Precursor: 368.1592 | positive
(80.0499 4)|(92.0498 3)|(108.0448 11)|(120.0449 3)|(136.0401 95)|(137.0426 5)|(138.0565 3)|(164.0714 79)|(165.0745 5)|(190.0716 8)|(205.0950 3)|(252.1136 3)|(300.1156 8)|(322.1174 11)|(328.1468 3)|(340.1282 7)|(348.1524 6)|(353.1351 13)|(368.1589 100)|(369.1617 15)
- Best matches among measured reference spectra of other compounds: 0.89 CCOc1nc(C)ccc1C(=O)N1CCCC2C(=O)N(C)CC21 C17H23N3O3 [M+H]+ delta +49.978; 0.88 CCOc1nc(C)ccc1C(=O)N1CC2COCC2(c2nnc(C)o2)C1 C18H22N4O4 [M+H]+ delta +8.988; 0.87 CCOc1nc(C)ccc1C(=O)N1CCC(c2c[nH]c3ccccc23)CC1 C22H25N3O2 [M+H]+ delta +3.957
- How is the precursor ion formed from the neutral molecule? [M+H]+
- Neutral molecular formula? C18H20F3N3O2
- Fragment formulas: 353.1351 C17H18F3N3O2+; 164.0714 C9H10NO2+; 136.0401 C7H6NO2+
- Candidate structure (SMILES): c1(NC(=O)c2ccc(C)nc2OCC)ccc(N(C)C)cc1C(F)(F)F
- Best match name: N-[4-(dimethylamino)-2-(trifluoromethyl)phenyl]-2-ethoxy-6-methylpyridine-3-carboxamide
- Instrument: Bruker timsTOF Pro 2
- Energy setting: stepped 20/40/60 eV
- CCS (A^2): 190.7
